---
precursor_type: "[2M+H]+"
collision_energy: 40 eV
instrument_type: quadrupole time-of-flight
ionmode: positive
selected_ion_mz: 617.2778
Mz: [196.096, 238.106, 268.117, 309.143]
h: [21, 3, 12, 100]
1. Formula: C13H19F3N2O3
2. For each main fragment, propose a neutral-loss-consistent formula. 238.106 C10H15F3NO2+, 196.096 C10H14NO3+
3. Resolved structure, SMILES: CC(=O)N1CC(C(=O)N2CCCC(O)(C(F)(F)F)CC2)C1
